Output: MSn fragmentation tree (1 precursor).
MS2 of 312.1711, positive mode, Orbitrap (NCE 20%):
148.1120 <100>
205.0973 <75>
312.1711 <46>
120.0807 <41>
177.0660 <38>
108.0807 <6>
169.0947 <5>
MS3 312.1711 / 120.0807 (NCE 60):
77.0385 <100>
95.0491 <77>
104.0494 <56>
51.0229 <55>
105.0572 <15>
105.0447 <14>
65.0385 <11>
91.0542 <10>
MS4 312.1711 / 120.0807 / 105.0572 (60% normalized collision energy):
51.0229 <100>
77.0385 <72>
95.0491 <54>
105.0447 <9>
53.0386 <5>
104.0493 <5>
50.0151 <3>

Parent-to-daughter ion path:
C18H22N3O2+, minus C10H12N2O2 gives C8H10N+, minus CH3 gives C7H7N+
ADDUCT: [M+H]+
FORMULA: C18H21N3O2
SMILES: CN(CCCNc1cccc2c1NC(=O)CO2)c1ccccc1
